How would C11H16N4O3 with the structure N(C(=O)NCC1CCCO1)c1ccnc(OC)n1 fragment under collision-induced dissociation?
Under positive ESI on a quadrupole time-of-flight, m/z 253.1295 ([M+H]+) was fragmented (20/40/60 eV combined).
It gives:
weak [<5%]: 94.041 [C4H4N3+] 102.092 [C5H12NO+] 253.131 [C11H17N4O3+] | medium [5-30%]: 95.025 [C4H3N2O+] 109.040 [C5H5N2O+] 152.046 [C6H6N3O2+] | strong [>30%]: 126.067 [C5H8N3O+]
